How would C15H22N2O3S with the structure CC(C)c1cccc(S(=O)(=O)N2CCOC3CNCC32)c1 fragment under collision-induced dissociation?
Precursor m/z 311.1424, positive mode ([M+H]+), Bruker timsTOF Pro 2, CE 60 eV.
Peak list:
68.0494 = 51; 77.0385 = 12; 80.0490 = 10; 83.0604 = 10; 86.0600 = 80; 91.0543 = 100; 96.0681 = 7; 97.0761 = 11; 98.0604 = 60; 100.0756 = 11; 103.0545 = 10; 104.0620 = 12; 117.0699 = 12; 119.0857 = 15; 127.0870 = 13
Ion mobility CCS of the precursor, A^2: 178.4
